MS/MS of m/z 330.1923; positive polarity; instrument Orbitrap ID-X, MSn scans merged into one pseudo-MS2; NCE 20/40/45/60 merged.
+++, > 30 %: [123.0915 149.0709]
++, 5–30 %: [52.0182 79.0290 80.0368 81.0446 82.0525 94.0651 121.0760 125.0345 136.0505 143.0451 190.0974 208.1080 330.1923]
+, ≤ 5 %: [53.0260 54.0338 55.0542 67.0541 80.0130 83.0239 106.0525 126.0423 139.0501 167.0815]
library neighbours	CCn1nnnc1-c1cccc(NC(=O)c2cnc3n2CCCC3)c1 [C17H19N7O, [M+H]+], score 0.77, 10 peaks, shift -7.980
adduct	[M+H]+
candidate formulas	C17H23N5O2 (-0.5 ppm), C9H27N7O4S (+1.5 ppm), C12H26F3N5S (-3.3 ppm); 13 CHNOPSFCl formulas within 5 ppm
formula	C17H23N5O2
precursor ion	C17H24N5O2+
fragments	208.1080 C10H14N3O2+, 190.0974 C10H12N3O+, 149.0709 C8H9N2O+, 136.0505 C6H6N3O+, 123.0915 C7H11N2+, 121.0760 C7H9N2+, 82.0525 C4H6N2+, 81.0446 C4H5N2+
smiles	Cn1nc(C2CCCOC2)cc1NC(=O)c1cnc2n1CCCC2
